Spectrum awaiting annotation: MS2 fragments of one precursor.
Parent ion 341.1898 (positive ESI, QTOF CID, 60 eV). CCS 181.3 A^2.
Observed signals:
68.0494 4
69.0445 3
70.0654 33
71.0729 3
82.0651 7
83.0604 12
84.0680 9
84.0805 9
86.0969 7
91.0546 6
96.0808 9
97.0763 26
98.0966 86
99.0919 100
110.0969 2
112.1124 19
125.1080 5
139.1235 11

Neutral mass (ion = [M+H]+): 341.1898 - 1.0073 = 340.1825 Da.
Got 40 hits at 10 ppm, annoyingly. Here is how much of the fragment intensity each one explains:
C17H28N2O3S +1.4 ppm, 100%
C18H21FN6 +4.0 ppm, 100%
C14H24N6O4 -9.9 ppm, 100%
The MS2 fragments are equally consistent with C17H28N2O3S and with C18H21FN6; C17H28N2O3S is the formula (+1.4 ppm, RDBE 5).
Explained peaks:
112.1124 C7H14N+, loss of C10H15NO3S
99.0919 C5H11N2+, loss of C12H18O3S
98.0966 C6H12N+, loss of C11H17NO3S
97.0763 C5H9N2+, loss of C12H20O3S
70.0654 C4H8N+, loss of C13H21NO3S
Here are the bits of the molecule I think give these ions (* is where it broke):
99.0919 *CN1CCN(*)CC1
97.0763 *CN1CCN(*)CC1
Note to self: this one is CC(C)c1ccccc1S(=O)(=O)N1CCN(CC(C)(C)O)CC1, C17H28N2O3S.
